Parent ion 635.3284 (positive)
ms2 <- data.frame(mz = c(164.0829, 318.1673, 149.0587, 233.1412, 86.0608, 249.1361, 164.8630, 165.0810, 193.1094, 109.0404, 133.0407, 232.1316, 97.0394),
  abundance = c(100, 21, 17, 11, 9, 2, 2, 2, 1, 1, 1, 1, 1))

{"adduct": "[2M+H]+", "formula": "C14H19N7O2", "fragments": "318.1673 C14H20N7O2+, 233.1412 C12H17N4O+, 164.0829 C8H10N3O+, 86.0608 C4H8NO+", "groups": "alcohol; urea; pyridine; pyrrolidine", "smiles": "CN(C)c1ccc(NC(=O)N2CC(O)C(n3ccnn3)C2)cn1", "instrument": "Bruker timsTOF Pro 2", "collision_energy": "60 eV", "ccs": "290.6"}
